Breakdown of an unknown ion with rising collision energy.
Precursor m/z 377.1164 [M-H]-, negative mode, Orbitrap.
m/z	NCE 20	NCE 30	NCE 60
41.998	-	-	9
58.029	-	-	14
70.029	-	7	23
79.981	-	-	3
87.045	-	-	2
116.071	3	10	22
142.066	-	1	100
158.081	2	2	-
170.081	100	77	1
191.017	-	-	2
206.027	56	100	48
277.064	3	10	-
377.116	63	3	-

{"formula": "C18H22N2O5S", "smiles": "CC(C)(CNC(=O)CCNS(=O)(=O)c1ccc2ccccc2c1)C(=O)O"}
